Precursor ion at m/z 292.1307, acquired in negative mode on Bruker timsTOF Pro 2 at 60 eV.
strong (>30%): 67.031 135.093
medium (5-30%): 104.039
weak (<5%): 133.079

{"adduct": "[M-H]-", "formula": "C14H19N3O4", "smiles": "C(=O)(O)C1COCCN1C(=O)c1ccn(C2CCCC2)n1"}
